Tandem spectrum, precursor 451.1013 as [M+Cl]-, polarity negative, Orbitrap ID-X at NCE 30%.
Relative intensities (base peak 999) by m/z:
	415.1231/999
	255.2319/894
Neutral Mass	416.1319
Candidate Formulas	C14H20F4N4O6 (0.0 ppm), C18H24O11 (+0.1 ppm), C18H23F3N4S2 (+0.7 ppm), C14H22FN8O2PS (+2.6 ppm), C30H21Cl (-3.1 ppm); 98 CHNOPSFCl formulas within 5 ppm
Formula	C18H24O11
Precursor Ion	C18H24ClO11-
Class	Lipids and lipid-like molecules > Glycerolipids
Smiles	O=C(C=Cc1ccc(O)c(O)c1)OCC(O)COC1OC(CO)C(O)C(O)C1O
Name	Regaloside C
Main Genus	Lilium
